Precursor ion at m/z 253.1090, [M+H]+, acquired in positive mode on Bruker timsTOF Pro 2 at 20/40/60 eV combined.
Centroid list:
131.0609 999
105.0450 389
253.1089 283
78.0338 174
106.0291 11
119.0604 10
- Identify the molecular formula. C14H12N4O
- Fragment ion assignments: 131.0609 C8H7N2+, 105.0450 C6H5N2+, 78.0338 C5H4N+
- Product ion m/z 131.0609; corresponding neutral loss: C6H6N2O
- Functional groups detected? amide; pyridine; imidazole
- Inferred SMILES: O=C(NCc1cn2ccccc2n1)c1ccncc1
